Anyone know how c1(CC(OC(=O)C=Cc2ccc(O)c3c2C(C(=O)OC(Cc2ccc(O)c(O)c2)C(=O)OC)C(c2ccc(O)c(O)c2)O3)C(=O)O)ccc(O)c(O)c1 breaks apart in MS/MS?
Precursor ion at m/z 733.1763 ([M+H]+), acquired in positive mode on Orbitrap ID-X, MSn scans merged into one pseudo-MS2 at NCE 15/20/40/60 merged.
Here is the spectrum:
65.0384: 62
89.0385: 11
93.0333: 40
107.0489: 16
111.0438: 53
135.0438: 36
139.0388: 60
163.0388: 11
165.0697: 12
181.0495: 96
221.0598: 20
225.0547: 9
249.0547: 26
267.0652: 16
277.0498: 21
281.0449: 9
295.0604: 31
323.0551: 100
341.0649: 11
521.1078: 57
